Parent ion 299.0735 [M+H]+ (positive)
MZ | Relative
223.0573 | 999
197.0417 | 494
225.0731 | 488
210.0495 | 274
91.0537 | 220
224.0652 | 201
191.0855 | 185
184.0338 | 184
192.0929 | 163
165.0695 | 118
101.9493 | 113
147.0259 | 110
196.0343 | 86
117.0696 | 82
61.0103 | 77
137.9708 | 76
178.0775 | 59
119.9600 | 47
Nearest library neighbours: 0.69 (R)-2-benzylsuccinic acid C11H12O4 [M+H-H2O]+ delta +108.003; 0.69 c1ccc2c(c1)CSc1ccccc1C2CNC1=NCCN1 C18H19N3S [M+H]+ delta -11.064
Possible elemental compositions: C9H15F5O3S (+0.1 ppm), C17H14O3S (-0.5 ppm), C12H15ClN4OS (+2.4 ppm), C10H8F6N4 (+3.0 ppm), C17H12ClFN2 (-3.6 ppm); 32 CHNOPSFCl formulas within 5 ppm
Neutral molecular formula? C17H14O3S
To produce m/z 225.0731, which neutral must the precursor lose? C2H2O3
Any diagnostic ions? 91.0537 = benzyl/tropylium
Total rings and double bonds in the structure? 11
What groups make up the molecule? carboxylic acid, ketone, benzene ring
Structure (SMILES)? c12ccc(C(C)C(=O)O)cc1CC(=O)c1ccccc1S2
Known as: zaltoprofen
Instrument: Orbitrap ID-X
Collision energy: 60% (normalized)
